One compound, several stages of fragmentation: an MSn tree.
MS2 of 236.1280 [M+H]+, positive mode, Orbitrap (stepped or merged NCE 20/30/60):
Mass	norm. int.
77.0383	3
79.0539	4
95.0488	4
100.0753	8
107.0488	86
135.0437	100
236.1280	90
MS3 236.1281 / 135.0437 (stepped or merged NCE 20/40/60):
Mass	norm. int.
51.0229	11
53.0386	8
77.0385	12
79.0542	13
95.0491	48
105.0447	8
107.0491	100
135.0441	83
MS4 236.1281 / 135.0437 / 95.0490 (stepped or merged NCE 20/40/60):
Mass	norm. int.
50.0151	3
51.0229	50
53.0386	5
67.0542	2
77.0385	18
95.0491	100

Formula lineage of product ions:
C13H18NO3+, minus C5H11NO gives C8H7O2+, minus C2O gives C6H7O+
Q: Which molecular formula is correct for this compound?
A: C13H17NO3
Q: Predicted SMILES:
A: C1CN(Cc2ccc(C(=O)O)cc2)CC(C)O1
